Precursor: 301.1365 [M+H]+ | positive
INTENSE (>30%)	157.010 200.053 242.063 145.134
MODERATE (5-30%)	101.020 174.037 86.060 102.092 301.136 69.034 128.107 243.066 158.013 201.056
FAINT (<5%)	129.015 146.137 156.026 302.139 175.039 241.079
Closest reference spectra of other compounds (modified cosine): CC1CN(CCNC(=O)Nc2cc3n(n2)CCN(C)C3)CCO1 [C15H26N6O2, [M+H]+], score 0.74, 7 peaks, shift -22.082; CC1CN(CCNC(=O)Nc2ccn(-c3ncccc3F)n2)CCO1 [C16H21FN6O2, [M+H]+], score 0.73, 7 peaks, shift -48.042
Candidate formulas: C14H18F2N2O3 (+2.2 ppm), C9H19ClF2N6O (+5.1 ppm), C11H22F2N2O3S (-9.0 ppm); 37 CHNOPSFCl formulas within 10 ppm
Which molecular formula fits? C14H18F2N2O3
What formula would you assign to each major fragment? 242.063 C11H10F2NO3+, 200.053 C9H8F2NO2+, 174.037 C7H6F2NO2+, 157.010 C7H3F2O2+, 145.134 C7H17N2O+, 102.092 C5H12NO+, 101.020 C5H3F2+, 86.060 C4H8NO+
Annotated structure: CC(C)NC(=O)CC(C)NC(=O)c1c(O)cc(F)cc1F
Identified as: 3-[(2,4-difluoro-6-hydroxyphenyl)formamido]-N-(propan-2-yl)butanamide
Instrument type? Bruker timsTOF Pro 2
Collision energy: stepped 20/40/60 eV
CCS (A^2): 169.4
